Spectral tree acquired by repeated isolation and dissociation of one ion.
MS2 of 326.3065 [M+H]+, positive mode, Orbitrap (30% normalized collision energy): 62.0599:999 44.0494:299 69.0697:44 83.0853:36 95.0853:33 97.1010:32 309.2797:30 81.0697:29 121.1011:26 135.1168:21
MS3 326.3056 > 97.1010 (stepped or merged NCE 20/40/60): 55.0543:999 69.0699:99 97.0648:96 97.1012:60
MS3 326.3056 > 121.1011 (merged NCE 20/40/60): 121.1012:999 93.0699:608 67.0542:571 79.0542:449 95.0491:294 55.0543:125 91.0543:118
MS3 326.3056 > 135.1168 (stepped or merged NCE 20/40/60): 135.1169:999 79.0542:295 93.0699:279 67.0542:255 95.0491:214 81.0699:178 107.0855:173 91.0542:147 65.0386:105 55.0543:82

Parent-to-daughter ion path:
C20H40NO2+ -(C13H27NO2)-> C7H13+
C20H40NO2+ -(C11H27NO2)-> C9H13+
C20H40NO2+ -(C10H25NO2)-> C10H15+
{"formula": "C20H39NO2", "class": "Organic nitrogen compounds > Organonitrogen compounds > Amines", "smiles": "CCCCCCCCC=CCCCCCCCC(=O)NCCO", "name": "n-oleoylethanolamine"}
